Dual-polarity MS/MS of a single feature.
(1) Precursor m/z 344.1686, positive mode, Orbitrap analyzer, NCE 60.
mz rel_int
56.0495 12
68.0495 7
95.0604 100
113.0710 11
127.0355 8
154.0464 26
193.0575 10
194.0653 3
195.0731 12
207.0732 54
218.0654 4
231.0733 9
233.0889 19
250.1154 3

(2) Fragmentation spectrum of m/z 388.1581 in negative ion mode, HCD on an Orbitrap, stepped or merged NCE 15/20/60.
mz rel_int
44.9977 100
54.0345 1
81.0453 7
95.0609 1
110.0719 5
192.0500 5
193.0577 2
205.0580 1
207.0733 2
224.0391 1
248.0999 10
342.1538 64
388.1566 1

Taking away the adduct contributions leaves 343.1613 from 344.1686 as [M+H]+, 343.1599 from 388.1581 as [M+HCOO]-.
- Chemical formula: C18H19F2N5
- Which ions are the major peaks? from the [M+H]+ precursor, 233.0889 C13H11F2N2+, 207.0732 C11H9F2N2+, 195.0731 C10H9F2N2+, 95.0604 C5H7N2+, 56.0495 C3H6N+
- SMILES: Cc1cn[nH]c1CNC1CCc2nc(-c3ccc(F)cc3F)cn2C1
